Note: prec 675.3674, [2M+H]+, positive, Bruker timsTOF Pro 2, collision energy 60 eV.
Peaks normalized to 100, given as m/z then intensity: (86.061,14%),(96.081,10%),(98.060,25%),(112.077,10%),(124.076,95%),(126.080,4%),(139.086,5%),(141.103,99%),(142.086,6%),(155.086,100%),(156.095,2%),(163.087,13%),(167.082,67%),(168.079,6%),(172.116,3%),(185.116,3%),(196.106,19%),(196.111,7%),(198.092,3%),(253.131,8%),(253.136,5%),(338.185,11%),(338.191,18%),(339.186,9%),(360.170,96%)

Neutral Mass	337.1790
Formula	C20H23N3O2
Smiles	O=C(NCCc1cccc2ccccc12)N1CC(N2CCCC2=O)C1
